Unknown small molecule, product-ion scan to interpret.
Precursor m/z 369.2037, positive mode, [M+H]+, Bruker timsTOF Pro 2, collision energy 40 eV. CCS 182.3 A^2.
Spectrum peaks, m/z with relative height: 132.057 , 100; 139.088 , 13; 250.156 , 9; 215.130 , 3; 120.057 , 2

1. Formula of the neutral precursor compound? C19H24N6O2
2. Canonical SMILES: c1cn2c(CN3CCCCC3c3nnc(C4CCOCC4)o3)cnc2cn1
